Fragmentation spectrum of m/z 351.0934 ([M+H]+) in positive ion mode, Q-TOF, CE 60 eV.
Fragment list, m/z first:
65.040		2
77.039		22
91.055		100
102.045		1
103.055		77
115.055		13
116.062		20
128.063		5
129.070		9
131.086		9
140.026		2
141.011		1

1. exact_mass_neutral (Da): 350.0856
2. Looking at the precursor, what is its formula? C17H20ClN2O2S+
3. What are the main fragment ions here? 116.062 C9H8+; 115.055 C9H7+; 103.055 C8H7+; 91.055 C7H7+; 77.039 C6H5+
4. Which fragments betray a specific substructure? 91.055 = benzyl/tropylium, 77.039 = phenyl
5. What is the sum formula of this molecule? C17H19ClN2O2S
6. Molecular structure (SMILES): NS(=O)(=O)c1ccc(CNCC2(c3ccccc3)CC2)cc1Cl
